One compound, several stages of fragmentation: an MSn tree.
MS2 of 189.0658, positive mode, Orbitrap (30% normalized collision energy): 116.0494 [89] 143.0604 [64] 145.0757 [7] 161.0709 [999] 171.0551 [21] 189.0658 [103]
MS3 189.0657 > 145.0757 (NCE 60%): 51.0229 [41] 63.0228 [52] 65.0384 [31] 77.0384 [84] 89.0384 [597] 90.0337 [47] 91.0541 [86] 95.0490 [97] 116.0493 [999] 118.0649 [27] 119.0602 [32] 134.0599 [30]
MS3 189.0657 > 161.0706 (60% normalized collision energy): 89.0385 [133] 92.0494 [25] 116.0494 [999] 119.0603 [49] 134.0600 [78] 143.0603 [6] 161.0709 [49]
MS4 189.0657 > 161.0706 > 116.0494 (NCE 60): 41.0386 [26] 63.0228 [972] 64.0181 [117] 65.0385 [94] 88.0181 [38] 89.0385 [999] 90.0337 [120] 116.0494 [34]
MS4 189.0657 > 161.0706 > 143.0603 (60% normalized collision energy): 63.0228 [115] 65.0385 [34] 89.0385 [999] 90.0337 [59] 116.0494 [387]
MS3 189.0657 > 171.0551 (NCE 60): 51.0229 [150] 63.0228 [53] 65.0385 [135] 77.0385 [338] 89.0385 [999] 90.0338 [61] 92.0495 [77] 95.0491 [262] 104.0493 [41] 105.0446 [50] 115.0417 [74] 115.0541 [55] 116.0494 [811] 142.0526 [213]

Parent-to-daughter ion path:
C10H9N2O2+ -(CO2)-> C9H9N2+
C10H9N2O2+ -(CO)-> C9H9N2O+ -(CH3NO)-> C8H6N+
C10H9N2O2+ -(CO)-> C9H9N2O+ -(H2O)-> C9H7N2+
C10H9N2O2+ -(H2O)-> C10H7N2O+
{"adduct": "[M+H]+", "formula": "C10H8N2O2", "smiles": "Nc1cc(C(=O)O)nc2ccccc12"}
